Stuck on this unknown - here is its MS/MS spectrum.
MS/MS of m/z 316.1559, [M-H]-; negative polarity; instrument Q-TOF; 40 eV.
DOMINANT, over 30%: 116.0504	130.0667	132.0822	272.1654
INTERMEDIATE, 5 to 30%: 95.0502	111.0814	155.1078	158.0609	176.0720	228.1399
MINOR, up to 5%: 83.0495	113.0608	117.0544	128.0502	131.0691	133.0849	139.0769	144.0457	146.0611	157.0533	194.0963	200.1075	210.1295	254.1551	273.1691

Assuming [M-H]-, what neutral mass results? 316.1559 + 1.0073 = 317.1632 Da.
The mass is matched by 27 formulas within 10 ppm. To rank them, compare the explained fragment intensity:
C18H23NO4 +1.5 ppm, 96%
C12H24N5O3P +4.7 ppm, 92%
C11H20FN7O3 +6.3 ppm, 92%
C11H23N7O2S -0.7 ppm, 90%
C14H19N7O2 +9.9 ppm, 80%
C18H23NO4 (+1.5 ppm, RDBE 8) gives the best fit to the product ions.
Main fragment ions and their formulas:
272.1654 C17H22NO2-, loss of carbon dioxide (CO2)
158.0609 C10H8NO-, loss of C8H14O3
155.1078 C9H15O2-, loss of C9H7NO2
132.0822 C9H10N-, loss of C9H12O4
130.0667 C9H8N-, loss of C9H14O4
116.0504 C8H6N-, loss of C10H16O4
95.0502 C6H7O-, loss of C12H15NO3
Pretty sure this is 2-[1-(2,4,5-trimethyloxolane-3-carbonyl)-2,3-dihydro-1H-indol-3-yl]acetic acid, C18H23NO4, SMILES CC1OC(C)C(C(=O)N2CC(CC(=O)O)c3ccccc32)C1C.
